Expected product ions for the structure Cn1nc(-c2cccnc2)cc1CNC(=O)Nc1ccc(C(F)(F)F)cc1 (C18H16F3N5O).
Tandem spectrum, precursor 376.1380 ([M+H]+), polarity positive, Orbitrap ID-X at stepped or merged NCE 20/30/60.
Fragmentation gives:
S, above 30% of base peak at m/z 376.1374 215.0928 142.0461 356.1312 189.1134.
M, 5-30% at m/z 172.0869 173.0947.
W, below 5% at m/z 160.0868.
